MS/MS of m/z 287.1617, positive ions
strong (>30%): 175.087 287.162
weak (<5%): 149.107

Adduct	[M+H]+
Formula	C14H18N6O
Fragments	175.087 C10H11N2O+
Smiles	Cn1ncc(CNC(=O)c2ccc(N3CCCC3)nc2)n1
Instrument	Orbitrap ID-X
Collision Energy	NCE 20%
